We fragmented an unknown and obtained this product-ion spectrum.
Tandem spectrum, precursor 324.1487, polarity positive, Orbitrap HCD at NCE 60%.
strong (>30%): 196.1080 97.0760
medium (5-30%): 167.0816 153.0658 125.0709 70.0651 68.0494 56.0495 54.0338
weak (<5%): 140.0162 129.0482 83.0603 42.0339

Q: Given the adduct [M+H]+, what is the neutral mass? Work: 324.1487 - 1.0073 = 323.1414 Da.
Mass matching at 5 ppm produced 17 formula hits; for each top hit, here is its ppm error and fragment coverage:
C14H21N5O2S -0.5 ppm, 100%
C12H23FN3O4P +1.2 ppm, 99%
C11H19F2N5O4 +2.8 ppm, 98%
C11H22FN5O3S -4.1 ppm, 100%
C16H22ClN3O2 +4.2 ppm, 98%
Peak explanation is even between C14H21N5O2S and C11H22FN5O3S. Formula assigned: C14H21N5O2S (-0.5 ppm, RDBE 7).
With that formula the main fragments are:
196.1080 C9H14N3O2+, loss of C5H8N2S
153.0658 C7H9N2O2+, loss of C7H13N3S
97.0760 C5H9N2+, loss of C9H13N3O2S
68.0494 C4H6N+, loss of C10H16N4O2S
56.0495 C3H6N+, loss of C11H16N4O2S
Structural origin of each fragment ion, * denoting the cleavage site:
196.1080 *CN1CCN2C(=O)N(CC)C(=O)C2C1
It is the C14H21N5O2S compound drawn as CCN1C(=O)C2CN(Cc3nc(C(C)C)ns3)CCN2C1=O.
